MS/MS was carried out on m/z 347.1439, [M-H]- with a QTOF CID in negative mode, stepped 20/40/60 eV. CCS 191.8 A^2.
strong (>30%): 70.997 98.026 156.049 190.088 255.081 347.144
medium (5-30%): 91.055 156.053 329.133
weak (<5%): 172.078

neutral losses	H2O (water) to 329.133; C7H8 (toluene) to 255.081
formula	C18H24N2O3S
smiles	COC(C)c1nc(C)c(C(=O)NC(C)C(O)Cc2ccccc2)s1
